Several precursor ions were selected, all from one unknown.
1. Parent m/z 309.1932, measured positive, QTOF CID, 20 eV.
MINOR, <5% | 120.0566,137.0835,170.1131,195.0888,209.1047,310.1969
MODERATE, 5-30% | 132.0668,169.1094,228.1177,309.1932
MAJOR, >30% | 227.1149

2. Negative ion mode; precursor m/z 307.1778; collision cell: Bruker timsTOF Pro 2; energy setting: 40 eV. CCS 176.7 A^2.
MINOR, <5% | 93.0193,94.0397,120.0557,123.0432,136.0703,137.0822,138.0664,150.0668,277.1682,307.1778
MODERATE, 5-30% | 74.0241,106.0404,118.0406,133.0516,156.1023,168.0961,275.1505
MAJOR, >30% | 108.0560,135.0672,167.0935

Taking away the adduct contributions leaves 308.1859 from 309.1932 as [M+H]+, 308.1851 from 307.1778 as [M-H]-.
{"formula": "C15H24N4O3", "fragments": "from the [M+H]+ precursor, 227.1149 C9H15N4O3+, 209.1047 C9H13N4O2+, 169.1094 C7H13N4O+, 132.0668 C5H10NO3+", "smiles": "COC1CC(c2ncn[nH]2)N(C(=O)COC2CCCCC2)C1"}
